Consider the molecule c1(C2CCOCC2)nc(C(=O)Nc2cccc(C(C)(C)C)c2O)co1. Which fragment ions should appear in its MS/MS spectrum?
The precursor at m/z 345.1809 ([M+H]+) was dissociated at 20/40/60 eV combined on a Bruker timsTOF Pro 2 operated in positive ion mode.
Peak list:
Strong, 30-100%: m/z 180.066 289.119 327.171 345.181
Medium, 5-30%: m/z 94.066 122.061 150.056 152.072 271.109
Weak, 0-5%: m/z 106.066 124.076 134.061 198.078
CCS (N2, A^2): 190.0
